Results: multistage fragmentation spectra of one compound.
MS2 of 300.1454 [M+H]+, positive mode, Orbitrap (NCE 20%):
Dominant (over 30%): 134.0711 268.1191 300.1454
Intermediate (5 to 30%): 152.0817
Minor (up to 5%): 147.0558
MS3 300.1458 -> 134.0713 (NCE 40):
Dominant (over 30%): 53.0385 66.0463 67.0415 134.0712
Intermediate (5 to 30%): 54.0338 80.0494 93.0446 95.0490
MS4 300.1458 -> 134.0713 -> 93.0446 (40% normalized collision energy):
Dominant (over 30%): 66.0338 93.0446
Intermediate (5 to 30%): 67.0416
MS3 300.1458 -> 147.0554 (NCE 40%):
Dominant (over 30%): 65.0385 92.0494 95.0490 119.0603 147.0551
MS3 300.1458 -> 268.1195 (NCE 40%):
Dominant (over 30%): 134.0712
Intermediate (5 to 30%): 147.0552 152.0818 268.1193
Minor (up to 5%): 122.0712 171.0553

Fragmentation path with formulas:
C15H18N5O2+ -(C8H10N2O2)-> C7H8N3+ -(C2H3N)-> C5H5N2+
C15H18N5O2+ -(C7H11N3O)-> C8H7N2O+
C15H18N5O2+ -(CH4O)-> C14H14N5O+
formula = C15H17N5O2
smiles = n1c(COC)nn2c1CCC(Nc1nc3ccccc3o1)C2
